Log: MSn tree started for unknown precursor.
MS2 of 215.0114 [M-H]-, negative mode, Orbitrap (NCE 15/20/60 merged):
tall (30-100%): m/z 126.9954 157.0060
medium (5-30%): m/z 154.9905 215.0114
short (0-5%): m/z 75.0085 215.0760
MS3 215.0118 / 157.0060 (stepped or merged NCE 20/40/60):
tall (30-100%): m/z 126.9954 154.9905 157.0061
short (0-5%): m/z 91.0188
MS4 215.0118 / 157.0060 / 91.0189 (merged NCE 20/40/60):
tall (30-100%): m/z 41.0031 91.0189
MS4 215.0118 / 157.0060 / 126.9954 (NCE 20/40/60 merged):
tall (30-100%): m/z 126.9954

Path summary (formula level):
C9H8ClO4-, minus C2H2O2 gives C7H6ClO2-, minus CH3ClO gives C6H3O-
C9H8ClO4-, minus C2H2O2 gives C7H6ClO2-, minus CH2O gives C6H4ClO-
1. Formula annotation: C9H9ClO4
2. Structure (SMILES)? O=C(O)COc1ccc(Cl)cc1CO
3. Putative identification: Cloxyfonac
